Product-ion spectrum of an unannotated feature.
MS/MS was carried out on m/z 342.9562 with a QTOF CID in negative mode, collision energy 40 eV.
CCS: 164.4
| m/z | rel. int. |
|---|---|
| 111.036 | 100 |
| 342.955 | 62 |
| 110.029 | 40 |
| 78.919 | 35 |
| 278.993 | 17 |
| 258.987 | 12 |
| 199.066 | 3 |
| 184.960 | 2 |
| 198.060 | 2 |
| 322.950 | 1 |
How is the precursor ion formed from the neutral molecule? [M-H]-
Deduce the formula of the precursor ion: C12H9BrFN2O2S-
Which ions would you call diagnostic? 78.919 = bromide
Top-ranked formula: C12H10BrFN2O2S
Degree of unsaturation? 8
Identify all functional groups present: aniline nitrogen, sulfonamide, benzene ring, pyridine, aryl fluoride, aryl bromide
Proper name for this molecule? 3-bromo-N-(3-fluoropyridin-4-yl)-5-methylbenzene-1-sulfonamide
2D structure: S(=O)(=O)(Nc1ccncc1F)c1cc(C)cc(Br)c1
